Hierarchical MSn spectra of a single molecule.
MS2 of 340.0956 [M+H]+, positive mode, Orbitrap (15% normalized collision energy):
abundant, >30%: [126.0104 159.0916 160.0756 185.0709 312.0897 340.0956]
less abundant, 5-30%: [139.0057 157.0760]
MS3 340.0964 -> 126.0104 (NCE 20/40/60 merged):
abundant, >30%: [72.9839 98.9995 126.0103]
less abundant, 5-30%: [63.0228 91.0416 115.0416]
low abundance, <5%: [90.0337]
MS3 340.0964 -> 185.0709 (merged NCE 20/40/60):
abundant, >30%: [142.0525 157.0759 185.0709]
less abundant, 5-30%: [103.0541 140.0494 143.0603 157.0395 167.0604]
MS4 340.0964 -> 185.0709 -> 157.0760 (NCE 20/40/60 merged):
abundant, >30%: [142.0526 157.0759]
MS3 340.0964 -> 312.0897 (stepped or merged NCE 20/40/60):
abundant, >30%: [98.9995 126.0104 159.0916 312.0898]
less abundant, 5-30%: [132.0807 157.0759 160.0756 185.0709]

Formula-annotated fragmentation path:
C17H15ClN5O+ -(N2)-> C17H15ClN3O+
Formula: C17H14ClN5O. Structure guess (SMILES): CC1Cc2ccccc2N1C(=O)c1nnn(-c2ccc(Cl)cc2)n1.
